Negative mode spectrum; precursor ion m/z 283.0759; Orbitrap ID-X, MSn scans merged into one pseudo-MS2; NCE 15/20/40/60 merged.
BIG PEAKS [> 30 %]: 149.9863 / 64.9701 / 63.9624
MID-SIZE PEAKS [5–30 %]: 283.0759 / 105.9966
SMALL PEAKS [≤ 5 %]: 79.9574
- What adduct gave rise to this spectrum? [M-H]-
- Formulas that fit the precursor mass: C12H16N2O4S (+0.3 ppm), C10H10F2N6O2 (-0.5 ppm), C9H17FN2O5S (-3.7 ppm); 18 CHNOPSFCl formulas within 5 ppm
- State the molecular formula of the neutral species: C12H16N2O4S
- Which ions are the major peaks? 149.9863 C3H4NO4S-, 105.9966 C2H4NO2S-, 64.9701 HO2S-, 63.9624 O2S-
- Present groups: carboxylic acid; sulfonamide; benzene ring
- Compound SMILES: c1cccc2c1CCN(S(=O)(=O)NC(C)C(=O)O)C2
